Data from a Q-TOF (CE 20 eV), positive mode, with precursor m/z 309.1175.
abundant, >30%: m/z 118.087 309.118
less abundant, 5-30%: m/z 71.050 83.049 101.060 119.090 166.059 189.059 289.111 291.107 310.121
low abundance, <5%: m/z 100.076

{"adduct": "[M+H]+", "neutral_mass": "308.1096", "precursor_ion": "C11H16F3N4O3+", "neutral_losses": "H2O (water) to 291.107", "formula": "C11H15F3N4O3", "name": "1-[3-(hydroxymethyl)oxolan-3-yl]-3-[1-methyl-3-(trifluoromethyl)-1H-pyrazol-4-yl]urea", "smiles": "Cn1cc(NC(=O)NC2(CO)CCOC2)c(C(F)(F)F)n1"}
